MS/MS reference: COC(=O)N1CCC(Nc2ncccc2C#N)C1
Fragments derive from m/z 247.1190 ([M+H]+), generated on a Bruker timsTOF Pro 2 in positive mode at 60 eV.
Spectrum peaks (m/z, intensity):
76.018|21 C5H2N+
78.034|14 C5H4N+
82.066|3 C5H8N+
90.034|3 C6H4N+
103.030|100 C6H3N2+
105.045|11 C6H5N2+
117.045|6 C7H5N2+
118.053|3 C7H6N2+
119.061|3 C7H7N2+
120.056|11 C6H6N3+
130.053|5 C8H6N2+
131.061|9 C8H7N2+
132.056|21 C7H6N3+
144.056|83 C8H6N3+
145.076|3 C9H9N2+
156.056|10 C9H6N3+
157.064|12
158.071|24 C9H8N3+
CCS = 153.0
